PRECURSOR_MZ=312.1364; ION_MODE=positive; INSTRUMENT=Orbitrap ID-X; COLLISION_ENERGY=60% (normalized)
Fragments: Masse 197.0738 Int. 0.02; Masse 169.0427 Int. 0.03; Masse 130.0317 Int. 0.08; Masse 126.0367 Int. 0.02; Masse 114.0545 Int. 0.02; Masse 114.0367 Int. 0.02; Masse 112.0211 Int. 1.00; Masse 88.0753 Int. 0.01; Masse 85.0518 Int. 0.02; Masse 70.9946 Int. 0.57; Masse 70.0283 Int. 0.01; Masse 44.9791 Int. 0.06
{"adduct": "[M+H]+", "neutral_mass": "311.1304", "formula": "C14H21N3O3S", "rdbe": "6", "groups": "amide; tertiary amine; morpholine; thiazole", "smiles": "Cc1nc(CN2CCOC(C(=O)N3CCOCC3)C2)cs1"}
